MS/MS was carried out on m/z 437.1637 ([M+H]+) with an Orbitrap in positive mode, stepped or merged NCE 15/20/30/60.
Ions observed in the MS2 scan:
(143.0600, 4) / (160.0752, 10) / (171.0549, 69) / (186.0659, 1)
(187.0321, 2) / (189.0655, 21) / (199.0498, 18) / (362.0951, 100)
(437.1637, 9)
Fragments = 362.0951 C20H16N3O2S+
Formula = C23H24N4O3S
Groups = amide, methoxy, thioether, benzene ring, indole, pyrimidine
Smiles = COCCNC(=O)CSc1nc2c([nH]c3ccccc32)c(=O)n1-c1cccc(C)c1C
